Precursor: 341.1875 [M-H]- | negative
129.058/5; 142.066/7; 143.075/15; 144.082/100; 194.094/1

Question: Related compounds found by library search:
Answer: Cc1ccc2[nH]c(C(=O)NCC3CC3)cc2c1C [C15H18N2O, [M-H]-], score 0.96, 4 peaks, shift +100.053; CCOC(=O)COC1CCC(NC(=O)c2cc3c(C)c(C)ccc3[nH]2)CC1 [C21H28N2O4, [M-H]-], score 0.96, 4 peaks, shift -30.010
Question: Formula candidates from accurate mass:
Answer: C20H26N2O3 (+1.3 ppm), C15H27ClN6O (+3.8 ppm), C13H31FN4OS2 (+7.1 ppm); 38 CHNOPSFCl formulas within 10 ppm
Question: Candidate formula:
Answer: C20H26N2O3
Question: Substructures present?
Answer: amide; benzene ring; indole; morpholine
Question: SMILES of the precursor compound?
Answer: Cc1ccc2[nH]c(C(=O)N3CC(C)OC4(CCOCC4)C3)cc2c1C
Question: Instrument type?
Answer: Bruker timsTOF Pro 2
Question: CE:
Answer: 60 eV
Question: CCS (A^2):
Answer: 188.8
